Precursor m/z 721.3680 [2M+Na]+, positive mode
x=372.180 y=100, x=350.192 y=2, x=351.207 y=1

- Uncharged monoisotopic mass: 349.1903
- What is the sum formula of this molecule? C20H23N5O
- Main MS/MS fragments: 372.180 C20H23N5NaO+
- Determine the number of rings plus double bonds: 12
- Instrument: Bruker timsTOF Pro 2
- Which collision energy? 20/40/60 eV combined
- Collision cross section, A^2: 277.5
